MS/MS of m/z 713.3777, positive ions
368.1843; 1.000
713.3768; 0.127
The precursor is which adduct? [2M+Na]+
Assigned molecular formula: C20H27NO4
Annotated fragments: 368.1843 C20H27NNaO4+
Instrument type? Bruker timsTOF Pro 2
Collision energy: 20 eV
Collision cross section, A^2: 266.0
